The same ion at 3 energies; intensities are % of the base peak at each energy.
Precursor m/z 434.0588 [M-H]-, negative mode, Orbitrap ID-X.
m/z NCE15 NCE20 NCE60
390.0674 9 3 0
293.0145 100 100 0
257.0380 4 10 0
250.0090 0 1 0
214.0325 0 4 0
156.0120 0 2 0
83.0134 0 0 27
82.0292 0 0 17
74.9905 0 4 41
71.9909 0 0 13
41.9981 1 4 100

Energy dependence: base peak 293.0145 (C13H10ClN2O2S-) at low CE -> 41.9981 (CNO-) at high CE.
MolecularFormula: C19H18ClN3O5S. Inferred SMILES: Cc1onc(-c2ccccc2Cl)c1C(=O)NC1C(=O)N2C1SC(C)(C)C2C(=O)O. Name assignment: cloxacillin.
